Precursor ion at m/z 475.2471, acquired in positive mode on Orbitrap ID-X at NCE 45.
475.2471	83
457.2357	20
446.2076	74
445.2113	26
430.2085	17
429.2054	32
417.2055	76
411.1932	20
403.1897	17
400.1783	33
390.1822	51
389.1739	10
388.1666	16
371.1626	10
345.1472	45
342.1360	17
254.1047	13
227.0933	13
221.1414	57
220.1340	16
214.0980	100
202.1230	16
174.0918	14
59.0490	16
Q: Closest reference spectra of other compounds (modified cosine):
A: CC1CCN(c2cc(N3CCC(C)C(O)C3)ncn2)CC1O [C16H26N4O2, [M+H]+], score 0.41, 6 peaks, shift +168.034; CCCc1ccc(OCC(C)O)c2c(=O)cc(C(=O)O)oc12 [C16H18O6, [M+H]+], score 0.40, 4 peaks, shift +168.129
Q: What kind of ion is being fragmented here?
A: [M+H]+
Q: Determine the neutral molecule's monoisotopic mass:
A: 474.2379
Q: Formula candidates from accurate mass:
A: C16H39N6O6PS (+1.9 ppm), C22H36ClFN4O4 (-2.3 ppm), C14H36FN10O3PS (-3.4 ppm), C26H30N6O3 (+4.0 ppm), C27H35FO6 (-4.1 ppm); 91 CHNOPSFCl formulas within 5 ppm
Q: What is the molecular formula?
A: C26H30N6O3
Q: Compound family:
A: Piperidines / Phenylpiperidines
Q: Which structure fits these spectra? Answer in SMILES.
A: CCOc1cc(N2CCC(O)CC2)ccc1Nc1ncc2c(n1)N(C)c1ccccc1C(=O)N2C
Q: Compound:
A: XMD8-92
